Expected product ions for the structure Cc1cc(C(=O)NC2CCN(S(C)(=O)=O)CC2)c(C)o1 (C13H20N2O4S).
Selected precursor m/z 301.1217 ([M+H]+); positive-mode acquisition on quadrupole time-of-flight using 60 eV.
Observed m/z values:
Minor:
82.0657 [C5H8N+]
Intermediate:
84.0816 [C5H10N+], 95.0500 [C6H7O+]
Dominant:
81.0342 [C5H5O+], 123.0444 [C7H7O2+]
